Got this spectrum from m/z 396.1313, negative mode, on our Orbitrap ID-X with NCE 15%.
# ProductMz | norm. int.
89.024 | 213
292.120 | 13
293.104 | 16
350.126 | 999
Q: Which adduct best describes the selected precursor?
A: [M+HCOO]-
Q: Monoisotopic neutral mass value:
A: 351.1331
Q: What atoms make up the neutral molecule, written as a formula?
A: C18H17N5O3
Q: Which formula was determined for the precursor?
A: C19H18N5O5-
Q: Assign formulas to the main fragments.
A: 350.126 C18H16N5O3-
Q: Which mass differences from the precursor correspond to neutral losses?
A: CH2O2 (formic acid from the adduct) to 350.126
Q: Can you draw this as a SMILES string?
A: NC(=O)COc1ccc(C(=O)NCc2ccnc(-n3ccnc3)c2)cc1
